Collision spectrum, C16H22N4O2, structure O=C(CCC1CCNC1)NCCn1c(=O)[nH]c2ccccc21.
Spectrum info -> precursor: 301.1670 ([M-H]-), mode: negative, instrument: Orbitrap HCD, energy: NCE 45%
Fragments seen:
strong (>30%): 133.0401 [C7H5N2O-] 176.0823 [C9H10N3O-]
medium (5-30%): 141.1028 [C7H13N2O-] 159.0557 [C9H7N2O-]
weak (<5%): 41.9981 [CNO-] 94.0405 301.1664 [C16H21N4O2-]
